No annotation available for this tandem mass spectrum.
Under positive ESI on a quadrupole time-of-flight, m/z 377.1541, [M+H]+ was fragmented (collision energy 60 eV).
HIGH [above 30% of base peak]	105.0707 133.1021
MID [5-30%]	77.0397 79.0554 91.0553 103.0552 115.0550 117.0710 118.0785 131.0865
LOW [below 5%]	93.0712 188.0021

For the [M+H]+ case the neutral comes to 377.1541 - 1.0073 = 376.1468 Da.
Mass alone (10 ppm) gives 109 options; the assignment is C19H24N2O4S, error +3.0 ppm, RDBE 9.
Key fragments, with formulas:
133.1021 C10H13+, loss of C9H12N2O4S
118.0785 C9H10+, loss of C10H15N2O4S
117.0710 C9H9+, loss of C10H16N2O4S
105.0707 C8H9+, loss of C11H16N2O4S
91.0553 C7H7+, loss of C12H18N2O4S; benzyl/tropylium
Assign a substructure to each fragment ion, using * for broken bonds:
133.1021 *Cc1ccc(C(C)C)cc1
118.0785 *c1ccc(C(C)C)cc1
117.0710 *c1ccc(C(C)C)cc1
91.0553 *Cc1ccc(*)cc1
It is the C19H24N2O4S compound drawn as CNS(=O)(=O)c1cc(C(=O)N(Cc2ccc(C(C)C)cc2)C2CC2)co1.
